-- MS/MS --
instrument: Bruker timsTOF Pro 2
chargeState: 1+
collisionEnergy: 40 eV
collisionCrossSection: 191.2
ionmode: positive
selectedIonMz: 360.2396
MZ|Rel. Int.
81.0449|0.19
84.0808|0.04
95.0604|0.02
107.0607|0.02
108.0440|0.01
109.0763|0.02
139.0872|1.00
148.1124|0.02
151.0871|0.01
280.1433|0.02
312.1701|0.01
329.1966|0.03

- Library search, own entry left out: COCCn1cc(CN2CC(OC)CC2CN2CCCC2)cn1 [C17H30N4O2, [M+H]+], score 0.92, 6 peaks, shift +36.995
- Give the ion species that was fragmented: [M+H]+
- what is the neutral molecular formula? C19H29N5O2
- What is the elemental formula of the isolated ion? C19H30N5O2+
- Write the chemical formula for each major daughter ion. 139.0872 C7H11N2O+, 84.0808 C5H10N+, 81.0449 C4H5N2+
- Do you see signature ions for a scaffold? 84.0808 = tetrahydropyridinium (piperidine type)
- Rings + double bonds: 8
- Suggested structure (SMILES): CNC(=O)c1ccc(C2CCCCN2Cc2cnn(CCOC)c2)n1C
- Annotated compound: 5-(1-{[1-(2-methoxyethyl)-1H-pyrazol-4-yl]methyl}piperidin-2-yl)-N,1-dimethyl-1H-pyrrole-2-carboxamide
